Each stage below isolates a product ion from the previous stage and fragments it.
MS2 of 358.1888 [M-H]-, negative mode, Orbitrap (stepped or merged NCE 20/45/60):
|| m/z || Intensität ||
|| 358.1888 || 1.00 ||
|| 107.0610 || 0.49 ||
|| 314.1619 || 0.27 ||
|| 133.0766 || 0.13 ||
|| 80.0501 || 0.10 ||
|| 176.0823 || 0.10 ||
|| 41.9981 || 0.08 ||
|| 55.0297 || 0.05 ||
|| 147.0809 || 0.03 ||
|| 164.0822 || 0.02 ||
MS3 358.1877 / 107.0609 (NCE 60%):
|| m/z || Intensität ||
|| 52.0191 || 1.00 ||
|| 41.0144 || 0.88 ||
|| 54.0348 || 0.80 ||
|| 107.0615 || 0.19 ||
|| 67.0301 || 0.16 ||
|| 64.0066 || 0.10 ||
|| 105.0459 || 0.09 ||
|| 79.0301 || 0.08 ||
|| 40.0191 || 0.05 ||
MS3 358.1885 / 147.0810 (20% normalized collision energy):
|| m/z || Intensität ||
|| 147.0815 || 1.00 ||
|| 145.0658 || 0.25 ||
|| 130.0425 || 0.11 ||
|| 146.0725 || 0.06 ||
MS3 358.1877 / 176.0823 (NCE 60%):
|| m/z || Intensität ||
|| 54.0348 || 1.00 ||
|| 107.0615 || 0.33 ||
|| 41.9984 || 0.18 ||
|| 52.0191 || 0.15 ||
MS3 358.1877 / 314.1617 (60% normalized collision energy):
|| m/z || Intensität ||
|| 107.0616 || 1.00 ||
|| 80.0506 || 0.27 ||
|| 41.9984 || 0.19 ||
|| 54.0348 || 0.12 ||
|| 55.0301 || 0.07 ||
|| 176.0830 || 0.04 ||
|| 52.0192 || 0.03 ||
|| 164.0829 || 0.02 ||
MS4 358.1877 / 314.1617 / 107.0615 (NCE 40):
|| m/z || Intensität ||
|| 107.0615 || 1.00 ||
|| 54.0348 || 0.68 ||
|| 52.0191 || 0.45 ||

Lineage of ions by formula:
C18H24N5O3-, minus C12H17N3O3 gives C6H7N2-
C18H24N5O3-, minus C9H14N2O2 gives C9H10N3O-
C18H24N5O3-, minus C2H4O gives C16H20N5O2-, minus C10H13N3O2 gives C6H7N2-
Q: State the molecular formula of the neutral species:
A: C18H25N5O3
Q: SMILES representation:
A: Cc1noc(C2(C)CCN(C(=O)c3n[nH]c4c3CC(C)OC4C)CC2)n1
